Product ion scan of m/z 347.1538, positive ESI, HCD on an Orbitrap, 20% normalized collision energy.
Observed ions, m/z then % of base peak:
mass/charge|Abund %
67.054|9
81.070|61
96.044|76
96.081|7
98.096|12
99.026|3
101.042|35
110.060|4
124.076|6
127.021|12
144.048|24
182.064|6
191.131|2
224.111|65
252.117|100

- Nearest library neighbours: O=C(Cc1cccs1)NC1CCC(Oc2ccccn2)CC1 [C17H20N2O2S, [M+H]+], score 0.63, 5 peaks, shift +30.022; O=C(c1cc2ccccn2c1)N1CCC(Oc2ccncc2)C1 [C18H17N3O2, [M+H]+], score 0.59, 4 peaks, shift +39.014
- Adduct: [M+H]+
- Determine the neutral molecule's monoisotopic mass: 346.1463
- Which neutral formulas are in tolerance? C9H24ClFN8OS (-0.3 ppm), C17H22N4O2S (+0.5 ppm), C9H26N6O4S2 (+2.4 ppm); 36 CHNOPSFCl formulas within 5 ppm
- What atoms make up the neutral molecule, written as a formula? C17H22N4O2S
- Structure, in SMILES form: c1(C(=O)NC2CCC(Oc3ccccn3)CC2)snnc1CCC
